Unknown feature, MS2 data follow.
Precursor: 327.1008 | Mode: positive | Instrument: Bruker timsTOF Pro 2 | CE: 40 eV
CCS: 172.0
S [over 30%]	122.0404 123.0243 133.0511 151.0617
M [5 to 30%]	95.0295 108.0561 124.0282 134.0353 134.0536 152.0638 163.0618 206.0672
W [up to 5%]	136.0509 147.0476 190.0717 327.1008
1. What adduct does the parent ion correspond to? [M+H]+
2. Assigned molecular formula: C15H11FN6O2
3. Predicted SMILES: Cn1ncc2c(=O)n(Cc3noc(-c4ccc(F)cc4)n3)cnc21
